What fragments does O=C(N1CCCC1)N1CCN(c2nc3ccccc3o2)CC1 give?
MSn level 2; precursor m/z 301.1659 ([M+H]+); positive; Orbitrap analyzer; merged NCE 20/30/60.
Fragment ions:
301.166 <35>[C16H21N4O2+] 230.093 <7>[C12H12N3O2+] 161.071 <3>[C9H9N2O+] 98.060 <100>[C5H8NO+] 70.065 <2>[C4H8N+] 56.013 <6>[C2H2NO+] 55.054 <47>[C4H7+]
